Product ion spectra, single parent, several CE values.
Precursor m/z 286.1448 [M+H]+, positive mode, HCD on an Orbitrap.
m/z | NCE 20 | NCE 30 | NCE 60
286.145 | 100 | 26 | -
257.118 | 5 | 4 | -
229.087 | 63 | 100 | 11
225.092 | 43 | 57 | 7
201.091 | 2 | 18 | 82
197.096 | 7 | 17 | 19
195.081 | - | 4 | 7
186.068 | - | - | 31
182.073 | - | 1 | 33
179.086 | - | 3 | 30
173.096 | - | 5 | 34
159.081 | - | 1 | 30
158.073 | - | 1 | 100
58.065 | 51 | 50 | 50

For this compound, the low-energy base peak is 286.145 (C17H20NO3+) and the high-energy base peak is 158.073 (C11H10O+).
1. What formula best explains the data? C17H19NO3
2. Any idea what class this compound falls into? Galanthamine-type amaryllidaceae alkaloids
3. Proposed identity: Galanthaminone
4. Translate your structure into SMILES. COc1ccc2c3c1OC1CC(=O)C=CC31CCN(C)C2
